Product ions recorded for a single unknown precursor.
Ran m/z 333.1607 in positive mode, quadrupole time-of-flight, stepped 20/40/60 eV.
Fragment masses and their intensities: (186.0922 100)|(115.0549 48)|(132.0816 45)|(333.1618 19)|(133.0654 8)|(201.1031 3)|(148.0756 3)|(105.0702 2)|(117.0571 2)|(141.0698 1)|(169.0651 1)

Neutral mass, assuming [M+H-H2O]+: 333.1607 + 17.0033 = 350.1640 Da.
Formula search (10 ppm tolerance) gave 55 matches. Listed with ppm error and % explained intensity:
C18H23FN2O4 -0.6 ppm, 100%
C21H22N2O3 +2.7 ppm, 100%
C11H20F2N8O3 +3.8 ppm, 100%
Coverage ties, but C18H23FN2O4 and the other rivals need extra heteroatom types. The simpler C21H22N2O3 is right (+2.7 ppm; RDBE 12).
Which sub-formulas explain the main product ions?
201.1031 C12H13N2O+, loss of C9H8O
186.0922 C12H12NO+, loss of C9H9NO
133.0654 C9H9O+, loss of C12H12N2O
132.0816 C9H10N+, loss of C12H11NO2
115.0549 C9H7+, loss of C12H14N2O2
Annotation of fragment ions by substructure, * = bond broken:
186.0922 *CCC(=O)NC1c2ccccc2CC1*
133.0654 *C1c2ccccc2CC1O
132.0816 *NC1c2ccccc2CC1*
115.0549 *C1Cc2ccccc2C1*
Solution: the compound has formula C21H22N2O3 and SMILES O=C(CCN1C(=O)CCc2ccccc21)NC1c2ccccc2CC1O.
